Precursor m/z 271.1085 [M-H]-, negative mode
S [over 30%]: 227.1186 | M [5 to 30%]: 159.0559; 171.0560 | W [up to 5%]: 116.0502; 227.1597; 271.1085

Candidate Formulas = C15H16N2O3 (-1.2 ppm), C8H16N8OS (-3.7 ppm), C8H13FN8O2 (+4.5 ppm); 14 CHNOPSFCl formulas within 5 ppm
Formula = C15H16N2O3
Fragments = 227.1186 C14H15N2O-, 171.0560 C10H7N2O-, 159.0559 C9H7N2O-, 116.0502 C8H6N-
Smiles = O=C(O)CC1CCCN1C(=O)c1ccc2cc[nH]c2c1
Instrument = Orbitrap ID-X
Collision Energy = NCE 30%
